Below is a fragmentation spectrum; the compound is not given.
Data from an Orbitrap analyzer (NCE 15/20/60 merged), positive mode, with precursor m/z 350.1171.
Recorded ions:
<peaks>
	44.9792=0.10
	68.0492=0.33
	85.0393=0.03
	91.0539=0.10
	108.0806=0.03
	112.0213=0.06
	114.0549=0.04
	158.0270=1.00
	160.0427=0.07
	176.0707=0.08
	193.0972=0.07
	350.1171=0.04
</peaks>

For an [M+H]+ ion, the uncharged species has mass 350.1171 - 1.0073 = 349.1098 Da.
Even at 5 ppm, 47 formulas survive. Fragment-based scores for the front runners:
C16H19N3O4S +0.6 ppm, 100%
C13H20FN3O5S -2.7 ppm, 100%
C11H20ClN7O2S +3.0 ppm, 100%
Result: C16H19N3O4S (+0.6 ppm, RDBE 9). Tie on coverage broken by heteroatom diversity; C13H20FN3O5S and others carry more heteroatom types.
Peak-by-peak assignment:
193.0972 C10H13N2O2+, loss of C6H7NO2S
176.0707 C10H10NO2+, loss of C6H10N2O2S
160.0427 C6H10NO2S+, loss of C10H10N2O2
158.0270 C6H8NO2S+, loss of C10H12N2O2
114.0549 C5H8NO2+, loss of C11H12N2O2S
112.0213 C5H6NS+, loss of C11H14N2O4
91.0539 C7H7+, loss of C9H13N3O4S
68.0492 C4H6N+, loss of C12H14N2O4S
44.9792 CHS+, loss of C15H19N3O4
Matched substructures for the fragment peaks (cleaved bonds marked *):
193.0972 *C(=O)C(*)NC(=O)C(N)C1=CCC=CC1
160.0427 *C1SCC(C)=C(C(=O)O)N1*
158.0270 *C1SCC(C)=C(C(=O)O)N1*
91.0539 *C(*)C1=CCC=CC1
Chemical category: Organic acids and derivatives > Carboxylic acids and derivatives > Amino acids, peptides, and analogues
Taken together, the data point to cephradine (C16H19N3O4S; CC1=C(C(=O)O)N2C(=O)C(NC(=O)C(N)C3=CCC=CC3)C2SC1).
